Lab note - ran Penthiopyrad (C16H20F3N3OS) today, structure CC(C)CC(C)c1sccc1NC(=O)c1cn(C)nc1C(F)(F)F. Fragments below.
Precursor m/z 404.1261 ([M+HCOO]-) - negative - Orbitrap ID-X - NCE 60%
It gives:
strong (>30%): 149.0328
medium (5-30%): 44.9978 109.0203
weak (<5%): 41.9981 54.0345 68.9954 129.0266 193.0223 208.0796
